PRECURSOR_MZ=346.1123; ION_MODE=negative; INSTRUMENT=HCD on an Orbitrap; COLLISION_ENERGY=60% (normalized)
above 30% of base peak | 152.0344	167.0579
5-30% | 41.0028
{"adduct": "[M-H]-", "candidate_formulas": "C17H19FN3O2P (-0.9 ppm), C18H21NO4S (+1.3 ppm), C14H20F2N3O3P (-4.2 ppm), C11H15F6N5O (+4.3 ppm); 34 CHNOPSFCl formulas within 5 ppm", "formula": "C18H21NO4S", "precursor_ion": "C18H20NO4S-", "fragments": "41.0028 C2HO-", "groups": "amide; methoxy; thioether; benzene ring", "smiles": "COc1cc(NC(=O)CSCc2ccccc2)cc(OC)c1OC"}
